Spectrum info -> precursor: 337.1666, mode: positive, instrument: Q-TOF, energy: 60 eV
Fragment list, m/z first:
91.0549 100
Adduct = [M+H]+
Formula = C19H20N4O2
Fragments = 91.0549 C7H7+
Diagnostic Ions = 91.0549 = benzyl/tropylium
Smiles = O=C(Nc1ccn(Cc2ccccc2)n1)c1noc2c1CCCCC2
